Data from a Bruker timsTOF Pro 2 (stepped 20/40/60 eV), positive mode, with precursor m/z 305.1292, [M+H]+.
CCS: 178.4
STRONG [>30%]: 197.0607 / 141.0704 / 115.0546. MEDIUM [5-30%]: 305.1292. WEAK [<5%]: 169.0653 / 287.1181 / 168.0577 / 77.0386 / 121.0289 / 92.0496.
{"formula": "C19H16N2O2", "class": "Benzene and substituted derivatives", "groups": "amide, benzene ring, pyridine", "smiles": "O=C(NCc1ccccn1)c1ccc(Oc2ccccc2)cc1", "name": "4-PHENOXY-N-(PYRIDIN-2-YLMETHYL)BENZAMIDE"}
